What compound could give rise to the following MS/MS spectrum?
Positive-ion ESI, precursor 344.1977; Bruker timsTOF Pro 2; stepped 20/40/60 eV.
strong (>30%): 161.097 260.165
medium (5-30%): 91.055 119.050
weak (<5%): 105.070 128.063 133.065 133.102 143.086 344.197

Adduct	[M+H]+
Formula	C19H25N3O3
Groups	methoxy; tertiary amine; benzene ring; pyrrolidine
Smiles	COC1CC(c2nnc(C)o2)N(Cc2cccc3c2OC(C)(C)C3)C1
